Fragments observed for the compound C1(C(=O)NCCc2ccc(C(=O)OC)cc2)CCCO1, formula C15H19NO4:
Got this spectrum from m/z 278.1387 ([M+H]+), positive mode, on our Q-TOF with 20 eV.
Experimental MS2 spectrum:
71.0503 ... 9; 103.0546 ... 2; 131.0499 ... 100; 148.0766 ... 11; 163.0763 ... 17
180.1026 ... 26; 246.1139 ... 62; 278.1395 ... 2
CCS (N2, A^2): 166.2
